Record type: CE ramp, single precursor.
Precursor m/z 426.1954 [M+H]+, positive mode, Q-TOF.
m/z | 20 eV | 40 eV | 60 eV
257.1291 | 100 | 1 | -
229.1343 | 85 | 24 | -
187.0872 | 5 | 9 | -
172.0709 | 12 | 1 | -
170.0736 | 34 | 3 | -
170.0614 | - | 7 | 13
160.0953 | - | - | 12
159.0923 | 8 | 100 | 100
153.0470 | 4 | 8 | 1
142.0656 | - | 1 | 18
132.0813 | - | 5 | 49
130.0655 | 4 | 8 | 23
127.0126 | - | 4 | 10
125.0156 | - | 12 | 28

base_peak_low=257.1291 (C15H17N2O2+); base_peak_high=159.0923 (C10H11N2+)
fragments: 257.1291 C15H17N2O2+; 229.1343 C14H17N2O+; 170.0736 C9H13ClN+; 170.0614 C11H8NO+; 159.0923 C10H11N2+; 142.0656 C10H8N+; 132.0813 C9H10N+; 130.0655 C9H8N+
formula: C24H28ClN3O2
smiles: CC(Cc1cccc(Cl)c1)NC(=O)C(Cc1c[nH]c2ccccc12)NC(=O)C(C)C
name: N-[1-(3-chlorophenyl)propan-2-yl]-3-(1H-indol-3-yl)-2-(2-methylpropanamido)propanamide
